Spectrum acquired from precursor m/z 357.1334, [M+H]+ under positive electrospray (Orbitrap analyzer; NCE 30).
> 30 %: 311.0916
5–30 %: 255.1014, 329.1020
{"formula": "C20H20O6", "fragments": "329.1020 C18H17O6+, 311.0916 C18H15O5+, 255.1014 C16H15O3+", "smiles": "c1cc(-c2coc3cc(OC)c(CCC)cc3c2=O)oc1C(=O)OCC"}
